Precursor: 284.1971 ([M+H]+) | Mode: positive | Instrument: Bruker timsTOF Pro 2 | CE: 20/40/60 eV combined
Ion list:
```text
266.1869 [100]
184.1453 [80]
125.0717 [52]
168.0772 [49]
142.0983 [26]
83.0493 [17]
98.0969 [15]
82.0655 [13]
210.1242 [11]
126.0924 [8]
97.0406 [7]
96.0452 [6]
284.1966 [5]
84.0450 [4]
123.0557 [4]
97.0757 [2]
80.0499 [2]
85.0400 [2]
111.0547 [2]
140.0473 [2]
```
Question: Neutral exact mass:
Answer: 283.1896
Question: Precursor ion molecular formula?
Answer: C14H26N3O3+
Question: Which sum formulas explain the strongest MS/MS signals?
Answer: 266.1869 C14H24N3O2+, 184.1453 C9H18N3O+, 168.0772 C7H10N3O2+, 142.0983 C6H12N3O+, 125.0717 C6H9N2O+
Question: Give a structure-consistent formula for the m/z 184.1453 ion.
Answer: C9H18N3O+
Question: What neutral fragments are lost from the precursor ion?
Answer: H2O (water) to 266.1869
Question: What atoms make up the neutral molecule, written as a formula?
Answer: C14H25N3O3
Question: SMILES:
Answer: CC(C)N1C(=O)NC2CN(C(=O)CC(C)(C)O)CCC21
